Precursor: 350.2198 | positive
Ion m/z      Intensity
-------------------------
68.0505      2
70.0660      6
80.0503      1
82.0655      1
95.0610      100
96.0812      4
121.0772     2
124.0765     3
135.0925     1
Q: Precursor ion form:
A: [M+H]+
Q: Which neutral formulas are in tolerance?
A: C16H32ClN3O3 (-2.0 ppm), C17H27N5O3 (+3.2 ppm), C17H35NO2S2 (+4.6 ppm), C14H31N5O3S (-6.4 ppm), C14H28F5N3O (-7.8 ppm); 18 CHNOPSFCl formulas within 10 ppm
Q: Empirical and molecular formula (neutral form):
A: C17H27N5O3
Q: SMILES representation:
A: COCCN(Cc1ccnn1C)C(=O)C1CC(=O)N(C2CN(C)C2)C1
Q: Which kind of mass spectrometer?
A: Bruker timsTOF Pro 2
Q: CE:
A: 60 eV
Q: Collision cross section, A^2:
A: 181.2
